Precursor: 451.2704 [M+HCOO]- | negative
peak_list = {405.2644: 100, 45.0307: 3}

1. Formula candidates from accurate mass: C24H38O5 (+0.7 ppm), C25H42S2 (-1.5 ppm), C17H35F5N4O (-2.2 ppm), C17H36ClFN8 (-3.3 ppm); 17 CHNOPSFCl formulas within 5 ppm
2. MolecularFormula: C24H38O5
3. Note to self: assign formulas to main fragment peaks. 405.2644 C24H37O5-
4. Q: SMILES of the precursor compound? CC(CCC(=O)O)C1CCC2C3C(=O)CC4CC(O)CCC4(C)C3CC(O)C12C
5. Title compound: 3alpha,12alpha-Dihydroxy-7-ketocholanic acid
6. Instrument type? Orbitrap ID-X
7. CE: NCE 20%
